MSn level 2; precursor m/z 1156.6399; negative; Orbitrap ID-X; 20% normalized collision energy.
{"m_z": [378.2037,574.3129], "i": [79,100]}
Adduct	[M+HCOO]-
Formula	C57H89N7O15
Precursor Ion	C58H90N7O17-
Class	Organic acids and derivatives / Peptidomimetics
Smiles	CCC(C)C1NC(=O)C(NC(=O)C(CC(C)C)N(C)C(=O)C2CCCN2C(=O)C(C)O)C(C)OC(=O)C(Cc2ccc(OC)cc2)N(C)C(=O)C2CCCN2C(=O)C(CC(C)C)NC(=O)C(C)C(=O)C(C(C)C)OC(=O)CC1O
Name	Didemnin B
Reported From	Trididemnum solidum, Trididemnum cyanophorum
